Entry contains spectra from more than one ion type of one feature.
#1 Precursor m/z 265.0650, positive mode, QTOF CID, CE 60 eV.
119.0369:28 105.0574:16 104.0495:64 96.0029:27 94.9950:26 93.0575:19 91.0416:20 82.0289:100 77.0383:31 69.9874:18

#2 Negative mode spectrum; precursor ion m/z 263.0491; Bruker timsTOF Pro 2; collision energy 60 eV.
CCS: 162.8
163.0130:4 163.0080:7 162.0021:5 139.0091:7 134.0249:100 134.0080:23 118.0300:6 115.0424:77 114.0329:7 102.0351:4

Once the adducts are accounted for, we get 264.0577 from 265.0650 as [M+H]+, 264.0564 from 263.0491 as [M-H]-.
Composition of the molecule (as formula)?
C12H12N2O3S
Peak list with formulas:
from the [M-H]- precursor, 163.0080 C8H5NOS-, 162.0021 C8H4NOS-, 139.0091 C6H5NOS-, 118.0300 C7H4NO-, 102.0351 C7H4N-
Annotation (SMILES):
Cc1cc(C(=O)Nc2cccc(S(C)=O)c2)on1
Annotated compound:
N-(3-methanesulfinylphenyl)-3-methyl-1,2-oxazole-5-carboxamide
